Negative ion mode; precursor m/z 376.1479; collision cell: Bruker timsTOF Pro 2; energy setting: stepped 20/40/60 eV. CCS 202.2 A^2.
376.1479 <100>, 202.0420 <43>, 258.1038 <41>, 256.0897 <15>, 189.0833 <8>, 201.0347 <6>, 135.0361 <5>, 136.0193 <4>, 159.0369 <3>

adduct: [M-H]-
neutral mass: 377.1551
formula: C19H21F2N3O3
groups: carboxylic acid, amide, benzene ring, pyrrolidine, pyrazole, aryl fluoride
smiles: CC(C)(C)n1cc(C(=O)N2CCC(C(=O)O)C2)c(-c2ccc(F)cc2F)n1
